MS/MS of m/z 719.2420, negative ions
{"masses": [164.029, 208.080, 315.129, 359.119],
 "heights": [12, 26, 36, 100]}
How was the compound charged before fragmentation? [2M-H]-. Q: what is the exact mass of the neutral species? 360.1256. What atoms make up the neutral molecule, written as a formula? C17H20N4O3S. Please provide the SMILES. C1CCC2CC(C(=O)O)N(C(=O)c3cnc(-c4cnn(C)c4)s3)C2C1. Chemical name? 1-[2-(1-methyl-1H-pyrazol-4-yl)-1,3-thiazole-5-carbonyl]-octahydro-1H-indole-2-carboxylic acid. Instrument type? Bruker timsTOF Pro 2. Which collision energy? 20/40/60 eV combined. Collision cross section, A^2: 253.8.
